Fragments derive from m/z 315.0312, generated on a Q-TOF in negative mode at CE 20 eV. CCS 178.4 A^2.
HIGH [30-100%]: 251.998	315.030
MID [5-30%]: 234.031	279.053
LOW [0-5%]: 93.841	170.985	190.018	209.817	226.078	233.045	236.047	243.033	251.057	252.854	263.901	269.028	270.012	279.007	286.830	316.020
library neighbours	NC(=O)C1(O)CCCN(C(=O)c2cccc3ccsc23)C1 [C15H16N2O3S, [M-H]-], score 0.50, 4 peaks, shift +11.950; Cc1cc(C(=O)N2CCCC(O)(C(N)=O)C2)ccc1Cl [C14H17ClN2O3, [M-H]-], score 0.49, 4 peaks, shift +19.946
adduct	[M-H]-
formula	C13H14Cl2N2O3
neutral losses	ClH (hydrogen chloride) to 279.053
groups	amide, alcohol, benzene ring, piperidine, aryl chloride
smiles	NC(=O)C1(O)CCCN(C(=O)c2ccc(Cl)cc2Cl)C1
